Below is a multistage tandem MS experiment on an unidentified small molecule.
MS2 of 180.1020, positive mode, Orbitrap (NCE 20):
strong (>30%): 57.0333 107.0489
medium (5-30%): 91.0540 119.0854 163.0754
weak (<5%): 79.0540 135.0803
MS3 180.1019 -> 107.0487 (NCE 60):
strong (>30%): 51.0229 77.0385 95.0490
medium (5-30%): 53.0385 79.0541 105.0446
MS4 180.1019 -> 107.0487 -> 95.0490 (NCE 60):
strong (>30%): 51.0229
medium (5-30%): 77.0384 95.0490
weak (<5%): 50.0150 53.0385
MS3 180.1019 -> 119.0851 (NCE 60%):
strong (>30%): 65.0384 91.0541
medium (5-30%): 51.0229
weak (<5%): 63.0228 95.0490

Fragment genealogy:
C10H14NO2+ -(CH3NO2)-> C9H11+
Q: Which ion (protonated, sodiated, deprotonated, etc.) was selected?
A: [M+H]+
Q: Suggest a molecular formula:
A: C10H13NO2
Q: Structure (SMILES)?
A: CC(C(=O)O)C(N)c1ccccc1
